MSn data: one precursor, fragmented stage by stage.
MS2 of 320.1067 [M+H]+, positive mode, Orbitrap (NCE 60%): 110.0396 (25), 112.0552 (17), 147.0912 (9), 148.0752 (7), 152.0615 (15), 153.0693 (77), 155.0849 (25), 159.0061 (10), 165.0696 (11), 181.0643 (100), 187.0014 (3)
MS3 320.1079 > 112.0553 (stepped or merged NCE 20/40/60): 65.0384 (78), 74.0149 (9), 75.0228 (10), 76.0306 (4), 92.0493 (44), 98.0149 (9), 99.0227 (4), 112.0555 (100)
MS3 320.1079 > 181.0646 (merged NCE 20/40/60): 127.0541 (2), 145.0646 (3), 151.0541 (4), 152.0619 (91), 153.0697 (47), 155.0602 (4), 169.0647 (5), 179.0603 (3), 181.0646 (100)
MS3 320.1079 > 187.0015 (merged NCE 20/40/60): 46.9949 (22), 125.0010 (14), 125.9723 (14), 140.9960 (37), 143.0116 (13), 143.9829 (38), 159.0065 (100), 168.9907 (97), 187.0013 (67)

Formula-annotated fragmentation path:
C20H15FNO2+ -(C14H8O2)-> C6H7FN+
C20H15FNO2+ -(C7H6FNO)-> C13H9O+
What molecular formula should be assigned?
C20H14FNO2
Structure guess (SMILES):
O=C(Cc1coc2ccc3ccccc3c12)Nc1ccccc1F
